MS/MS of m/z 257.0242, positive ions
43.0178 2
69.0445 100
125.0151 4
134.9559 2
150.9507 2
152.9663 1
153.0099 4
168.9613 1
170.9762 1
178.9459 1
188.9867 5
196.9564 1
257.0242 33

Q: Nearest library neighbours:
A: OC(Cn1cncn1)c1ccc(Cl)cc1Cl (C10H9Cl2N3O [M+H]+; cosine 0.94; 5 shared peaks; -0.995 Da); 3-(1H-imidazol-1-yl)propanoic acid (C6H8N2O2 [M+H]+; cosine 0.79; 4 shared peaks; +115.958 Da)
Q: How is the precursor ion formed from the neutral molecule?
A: [M+H]+
Q: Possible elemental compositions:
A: C11H10Cl2N2O (-0.4 ppm), C14H5FO4 (-1.0 ppm), C9H6ClFN4O2 (+2.3 ppm), C8H14FO2PS2 (+4.8 ppm), C7H2F2N6O3 (+5.0 ppm); 20 CHNOPSFCl formulas within 5 ppm
Q: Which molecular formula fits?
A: C11H10Cl2N2O
Q: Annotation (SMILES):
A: OC(Cn1ccnc1)c1ccc(Cl)cc1Cl
Q: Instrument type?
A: Orbitrap ID-X
Q: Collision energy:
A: NCE 30%
